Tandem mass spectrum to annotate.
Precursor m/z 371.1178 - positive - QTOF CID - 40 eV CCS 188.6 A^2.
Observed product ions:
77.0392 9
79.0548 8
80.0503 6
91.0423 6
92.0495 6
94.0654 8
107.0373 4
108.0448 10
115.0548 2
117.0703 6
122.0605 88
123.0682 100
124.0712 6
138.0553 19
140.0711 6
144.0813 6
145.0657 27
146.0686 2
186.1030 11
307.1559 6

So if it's [M+H]+, the molecule itself is 371.1178 - 1.0073 = 370.1105 Da.
Accurate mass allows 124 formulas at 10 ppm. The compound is C18H18N4O3S (+1.5 ppm, 12 rings plus double bonds).
Breaking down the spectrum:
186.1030 C11H12N3+, loss of C7H7NO3S
122.0605 C7H8NO+, loss of C11H11N3O2S
108.0448 C6H6NO+, loss of C12H13N3O2S
94.0654 C6H8N+, loss of C12H11N3O3S
92.0495 C6H6N+, loss of C12H13N3O3S
80.0503 C5H6N+, loss of C13H13N3O3S
77.0392 C6H5+, loss of C12H14N4O3S; phenyl
Q: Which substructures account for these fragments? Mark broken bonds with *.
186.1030 *c1nc(-c2ccc3c(c2)CCC3)n[nH]1
122.0605 *Cc1cccc(OC)n1
108.0448 *c1cccc(OC)n1
94.0654 *Cc1cccc(*)n1
What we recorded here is 2-({[3-(2,3-dihydro-1H-inden-5-yl)-1H-1,2,4-triazol-5-yl]sulfonyl}methyl)-6-methoxypyridine, with formula C18H18N4O3S and SMILES COc1cccc(CS(=O)(=O)c2nc(-c3ccc4c(c3)CCC4)n[nH]2)n1.
